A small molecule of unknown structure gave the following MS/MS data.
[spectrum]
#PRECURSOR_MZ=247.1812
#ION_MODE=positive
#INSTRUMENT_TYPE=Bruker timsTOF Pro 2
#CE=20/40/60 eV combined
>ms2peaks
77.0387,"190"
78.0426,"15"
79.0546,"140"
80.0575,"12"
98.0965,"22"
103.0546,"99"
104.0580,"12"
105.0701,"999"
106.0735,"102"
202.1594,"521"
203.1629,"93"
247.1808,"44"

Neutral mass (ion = [M+H]+): 247.1812 - 1.0073 = 246.1739 Da.
Tolerance 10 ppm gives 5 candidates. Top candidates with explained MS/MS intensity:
C12H23FN2O2 -1.8 ppm, 7%
C15H22N2O +2.9 ppm, 89%
C13H27O2P -3.8 ppm, 0%
C8H19FN8 +9.2 ppm, 7%
No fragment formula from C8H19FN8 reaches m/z 202.1594, yet C15H22N2O explains it as C14H20N+.
Formula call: C15H22N2O | +2.9 ppm | RDBE 6
With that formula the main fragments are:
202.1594 C14H20N+, loss of formamide (or NH3 + CO) (CH3NO)
105.0701 C8H9+, loss of C7H14N2O
103.0546 C8H7+, loss of C7H16N2O
79.0546 C6H7+, loss of C9H16N2O
77.0387 C6H5+, loss of C9H18N2O; phenyl
Candidate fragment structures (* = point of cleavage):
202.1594 *C1(NCc2cccc(C)c2)CCCCC1
105.0701 *Cc1cccc(C)c1
103.0546 *Cc1cccc(C)c1
77.0387 *c1cccc(*)c1
Taken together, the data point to Cc1cccc(CNC2(C(N)=O)CCCCC2)c1 (C15H22N2O).
